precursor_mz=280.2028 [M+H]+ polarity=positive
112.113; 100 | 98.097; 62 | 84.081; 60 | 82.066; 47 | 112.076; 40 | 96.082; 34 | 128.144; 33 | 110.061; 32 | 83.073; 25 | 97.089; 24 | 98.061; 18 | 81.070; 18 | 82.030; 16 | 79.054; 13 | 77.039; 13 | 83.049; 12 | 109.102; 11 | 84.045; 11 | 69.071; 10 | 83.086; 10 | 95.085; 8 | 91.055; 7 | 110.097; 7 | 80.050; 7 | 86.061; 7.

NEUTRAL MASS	279.1947
CANDIDATE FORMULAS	C13H30NO3P (-2.9 ppm), C15H25N3O2 (+3.0 ppm), C14H30ClNO2 (-3.5 ppm), C12H29N3O2S (-9.0 ppm); 9 CHNOPSFCl formulas within 10 ppm
FORMULA	C15H25N3O2
SMILES	CCc1cc(CNC(=O)N2CCCC(C)(C)CC2)on1
INSTRUMENT	Bruker timsTOF Pro 2
COLLISION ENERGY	60 eV
CCS	171.8
